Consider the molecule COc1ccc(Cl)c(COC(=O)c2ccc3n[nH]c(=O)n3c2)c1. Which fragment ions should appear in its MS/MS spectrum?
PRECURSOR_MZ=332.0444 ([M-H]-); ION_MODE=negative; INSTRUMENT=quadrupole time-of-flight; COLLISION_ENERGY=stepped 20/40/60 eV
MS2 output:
[
(105.022,8)
(133.028,67)
(177.018,55)
(192.042,2)
(332.045,100)
]
Collision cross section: 175.3
